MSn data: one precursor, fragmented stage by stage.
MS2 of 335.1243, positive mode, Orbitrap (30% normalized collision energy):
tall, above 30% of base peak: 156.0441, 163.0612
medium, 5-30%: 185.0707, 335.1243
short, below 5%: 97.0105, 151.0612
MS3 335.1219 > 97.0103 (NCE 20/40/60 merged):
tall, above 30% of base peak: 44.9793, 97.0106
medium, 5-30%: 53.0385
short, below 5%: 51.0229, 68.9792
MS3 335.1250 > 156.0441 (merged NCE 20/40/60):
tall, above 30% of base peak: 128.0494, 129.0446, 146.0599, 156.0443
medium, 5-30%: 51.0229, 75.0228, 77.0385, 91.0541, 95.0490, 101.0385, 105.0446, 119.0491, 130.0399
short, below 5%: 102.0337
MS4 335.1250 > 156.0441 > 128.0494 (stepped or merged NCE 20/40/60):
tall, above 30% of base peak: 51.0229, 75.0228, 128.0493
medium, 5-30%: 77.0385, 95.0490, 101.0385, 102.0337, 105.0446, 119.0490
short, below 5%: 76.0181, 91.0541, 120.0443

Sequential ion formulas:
C17H15N6O2+ -(C7H9N5O)-> C10H6NO+ -(CO)-> C9H6N+
- Selected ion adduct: [M+H]+
- MolecularFormula: C17H14N6O2
- Deduced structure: COc1ccc2nnc(CNC(=O)c3ccc4ncccc4c3)n2n1
